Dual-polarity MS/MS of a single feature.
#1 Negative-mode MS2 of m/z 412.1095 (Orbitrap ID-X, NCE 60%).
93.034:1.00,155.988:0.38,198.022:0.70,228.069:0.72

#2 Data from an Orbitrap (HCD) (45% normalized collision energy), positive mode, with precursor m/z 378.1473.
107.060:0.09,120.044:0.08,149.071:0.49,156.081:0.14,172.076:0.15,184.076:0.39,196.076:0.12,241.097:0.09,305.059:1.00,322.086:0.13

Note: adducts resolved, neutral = 377.1401 from 412.1095 as [M+Cl]-; 377.1400 from 378.1473 as [M+H]+.
Formula	C18H23N3O4S
Fragments	from the [M+Cl]- precursor, 228.069 C10H14NO3S-
Smiles	CCC(C)NS(=O)(=O)c1ccc(OCC(=O)NCc2ccncc2)cc1
